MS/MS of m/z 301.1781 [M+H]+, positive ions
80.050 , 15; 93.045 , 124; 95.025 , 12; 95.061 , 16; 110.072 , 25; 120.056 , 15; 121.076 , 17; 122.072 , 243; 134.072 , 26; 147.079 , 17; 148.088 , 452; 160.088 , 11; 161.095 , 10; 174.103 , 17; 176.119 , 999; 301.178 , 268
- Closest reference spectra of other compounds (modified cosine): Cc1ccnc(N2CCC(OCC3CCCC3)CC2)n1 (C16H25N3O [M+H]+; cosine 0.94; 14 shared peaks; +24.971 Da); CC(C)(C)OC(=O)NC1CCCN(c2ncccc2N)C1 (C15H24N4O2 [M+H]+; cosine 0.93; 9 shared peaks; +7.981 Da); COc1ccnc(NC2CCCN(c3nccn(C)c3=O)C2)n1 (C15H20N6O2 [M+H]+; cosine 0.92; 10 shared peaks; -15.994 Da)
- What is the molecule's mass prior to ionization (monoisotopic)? 300.1699
- What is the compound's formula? C15H20N6O
- 2D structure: CNC(=O)c1ccn(C2CCCN(c3nccc(C)n3)C2)n1
- Instrument: Bruker timsTOF Pro 2
- CE: 20/40/60 eV combined
- Collision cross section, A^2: 166.0
